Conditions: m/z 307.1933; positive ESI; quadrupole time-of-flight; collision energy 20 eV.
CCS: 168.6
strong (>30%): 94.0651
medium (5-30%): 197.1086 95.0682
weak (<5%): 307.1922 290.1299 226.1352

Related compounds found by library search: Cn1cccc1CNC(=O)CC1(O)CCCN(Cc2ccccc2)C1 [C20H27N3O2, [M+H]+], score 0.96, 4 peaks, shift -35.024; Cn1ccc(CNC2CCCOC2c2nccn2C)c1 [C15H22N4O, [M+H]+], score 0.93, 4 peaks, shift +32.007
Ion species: [M+H]+
Candidate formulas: C18H27ClN2 (-0.8 ppm), C16H23FN4O (+1.4 ppm), C15H28ClFN2O (-4.6 ppm), C16H26N4S (-5.9 ppm), C18H26O4 (+9.5 ppm); 16 CHNOPSFCl formulas within 10 ppm
Which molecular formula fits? C16H23FN4O
What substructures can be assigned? secondary amine, tertiary amine, pyrrolidine
Q: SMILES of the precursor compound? Cc1cc(CN2CC(F)CC2CNCc2ccn(C)c2)on1
